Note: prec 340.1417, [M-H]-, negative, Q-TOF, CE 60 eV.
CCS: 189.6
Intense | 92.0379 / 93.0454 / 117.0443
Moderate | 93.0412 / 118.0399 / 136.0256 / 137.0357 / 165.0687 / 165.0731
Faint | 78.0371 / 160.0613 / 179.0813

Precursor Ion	C17H18N5O3-
Formula	C17H19N5O3
Rdbe	11
Smiles	CCOC(=O)c1ccc(N2CC(NC(=O)Nc3cccnc3)C2)nc1
